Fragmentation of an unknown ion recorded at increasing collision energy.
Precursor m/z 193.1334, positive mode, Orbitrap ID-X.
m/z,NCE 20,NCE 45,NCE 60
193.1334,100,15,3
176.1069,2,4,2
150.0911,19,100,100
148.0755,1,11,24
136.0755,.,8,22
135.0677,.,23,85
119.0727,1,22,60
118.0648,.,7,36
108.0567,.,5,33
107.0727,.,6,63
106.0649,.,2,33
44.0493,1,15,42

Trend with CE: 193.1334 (C11H17N2O+) dominant early, 150.0911 (C9H12NO+) dominant late.
{"adduct": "[M+H]+", "fragments": "150.0911 C9H12NO+, 148.0755 C9H10NO+, 136.0755 C8H10NO+, 135.0677 C8H9NO+, 119.0727 C8H9N+, 118.0648 C8H8N+, 108.0567 C7H8O+, 107.0727 C7H9N+", "formula": "C11H16N2O", "smiles": "COc1cccc(N2CCNCC2)c1", "name": "1-(3-Methoxyphenyl)piperazine"}
